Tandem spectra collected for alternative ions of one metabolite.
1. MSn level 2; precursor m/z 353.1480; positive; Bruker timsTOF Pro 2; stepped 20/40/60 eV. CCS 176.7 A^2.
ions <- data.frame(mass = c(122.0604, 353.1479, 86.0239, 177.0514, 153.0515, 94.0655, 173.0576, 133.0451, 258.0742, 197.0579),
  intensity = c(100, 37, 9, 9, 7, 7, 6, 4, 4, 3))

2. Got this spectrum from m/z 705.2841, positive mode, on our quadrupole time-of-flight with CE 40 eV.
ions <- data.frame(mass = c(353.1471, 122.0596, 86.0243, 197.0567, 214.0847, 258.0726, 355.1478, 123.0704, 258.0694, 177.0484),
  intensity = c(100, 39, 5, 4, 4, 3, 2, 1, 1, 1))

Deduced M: 352.1407 from 353.1480 as [M+H]+; 352.1384 from 705.2841 as [2M+H]+.
formula	C18H19F3N2O2
fragments	from the [M+H]+ precursor, 177.0514 C11H7F2+, 153.0515 C9H7F2+, 122.0604 C7H8NO+, 94.0655 C6H8N+, 86.0239 C3H4NO2+
smiles	Cc1ccc(C(=O)N2CC(O)CC2c2cccc(C(F)(F)F)c2)n1C
name	1-(1,5-dimethyl-1H-pyrrole-2-carbonyl)-5-[3-(trifluoromethyl)phenyl]pyrrolidin-3-ol
